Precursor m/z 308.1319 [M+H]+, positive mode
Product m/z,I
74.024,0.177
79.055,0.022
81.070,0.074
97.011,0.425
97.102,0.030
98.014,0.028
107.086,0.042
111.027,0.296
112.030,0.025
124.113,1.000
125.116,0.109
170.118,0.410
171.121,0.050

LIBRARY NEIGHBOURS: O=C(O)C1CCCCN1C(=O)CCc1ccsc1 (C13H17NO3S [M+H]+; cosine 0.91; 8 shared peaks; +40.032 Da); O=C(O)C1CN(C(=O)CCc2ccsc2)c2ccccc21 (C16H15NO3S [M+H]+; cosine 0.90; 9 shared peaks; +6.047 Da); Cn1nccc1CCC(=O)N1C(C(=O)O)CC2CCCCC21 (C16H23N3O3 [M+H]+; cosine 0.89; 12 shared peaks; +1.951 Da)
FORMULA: C16H21NO3S
PRECURSOR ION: C16H22NO3S+
SMILES: O=C(O)C1CC2CCCCC2N1C(=O)CCc1ccsc1
INSTRUMENT: Bruker timsTOF Pro 2
COLLISION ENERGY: 40 eV
CCS: 168.0
